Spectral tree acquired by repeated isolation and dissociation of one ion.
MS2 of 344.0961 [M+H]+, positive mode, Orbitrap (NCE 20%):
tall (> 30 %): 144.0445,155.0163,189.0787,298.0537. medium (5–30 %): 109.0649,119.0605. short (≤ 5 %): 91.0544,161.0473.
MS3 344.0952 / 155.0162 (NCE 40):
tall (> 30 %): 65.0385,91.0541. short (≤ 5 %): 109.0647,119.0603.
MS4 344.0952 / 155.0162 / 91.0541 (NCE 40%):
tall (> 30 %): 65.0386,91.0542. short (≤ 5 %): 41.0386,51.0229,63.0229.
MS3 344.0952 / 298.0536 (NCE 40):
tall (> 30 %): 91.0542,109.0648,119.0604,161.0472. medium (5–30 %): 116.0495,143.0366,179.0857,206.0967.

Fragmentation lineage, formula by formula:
C18H18NO4S+, minus C11H11NO2 gives C7H7O2S+, minus O2S gives C7H7+
C18H18NO4S+, minus C2H6O gives C16H12NO3S+
Write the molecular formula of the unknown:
C18H17NO4S
Which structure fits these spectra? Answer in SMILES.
CCOC(=O)c1cc2ccccc2n1S(=O)(=O)c1ccc(C)cc1
Chemical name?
NOD-IN-1
